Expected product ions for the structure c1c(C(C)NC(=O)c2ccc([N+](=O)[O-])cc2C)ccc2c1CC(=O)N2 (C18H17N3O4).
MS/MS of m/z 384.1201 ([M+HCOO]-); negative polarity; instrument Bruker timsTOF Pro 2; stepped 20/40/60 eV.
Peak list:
MINOR [below 5%]: m/z 306.090 [C17H12N3O3-]
MODERATE [5-30%]: m/z 136.040 [C7H6NO2-] 157.053 [C10H7NO-] 179.046 [C8H7N2O3-]
MAJOR [above 30% of base peak]: m/z 158.062 [C10H8NO-] 338.114 [C18H16N3O4-]
CCS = 263.0
